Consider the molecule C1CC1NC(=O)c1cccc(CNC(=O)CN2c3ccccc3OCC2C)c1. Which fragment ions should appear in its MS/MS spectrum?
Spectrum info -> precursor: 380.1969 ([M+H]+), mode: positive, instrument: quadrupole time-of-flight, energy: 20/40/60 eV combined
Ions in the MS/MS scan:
108.0450 20 C6H6NO+
120.0453 73 C7H6NO+
133.0529 31 C8H7NO+
134.0607 92 C8H8NO+
146.0612 48 C9H8NO+
147.0685 37 C9H9NO+
162.0925 999 C10H12NO+
295.1453 37 C18H19N2O2+
323.1402 149 C19H19N2O3+
380.1974 226 C22H26N3O3+
CCS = 192.1
